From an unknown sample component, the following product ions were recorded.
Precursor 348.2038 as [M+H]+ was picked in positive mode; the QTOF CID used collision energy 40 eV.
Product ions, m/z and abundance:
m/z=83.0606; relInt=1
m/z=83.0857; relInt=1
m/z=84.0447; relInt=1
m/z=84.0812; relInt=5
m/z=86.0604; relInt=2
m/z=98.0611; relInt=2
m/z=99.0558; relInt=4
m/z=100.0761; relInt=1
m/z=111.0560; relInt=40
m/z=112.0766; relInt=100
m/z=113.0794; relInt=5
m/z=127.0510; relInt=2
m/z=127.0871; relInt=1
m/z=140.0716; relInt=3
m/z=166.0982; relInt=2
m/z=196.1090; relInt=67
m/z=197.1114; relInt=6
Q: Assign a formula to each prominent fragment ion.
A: 196.1090 C9H14N3O2+; 112.0766 C6H10NO+; 111.0560 C5H7N2O+; 99.0558 C4H7N2O+; 84.0812 C5H10N+
Q: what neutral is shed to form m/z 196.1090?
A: C8H12N2O
Q: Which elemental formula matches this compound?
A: C17H25N5O3
Q: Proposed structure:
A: n1nc(C)oc1C1CN(Cc2noc(C3CCCCC3)n2)CC(C)O1
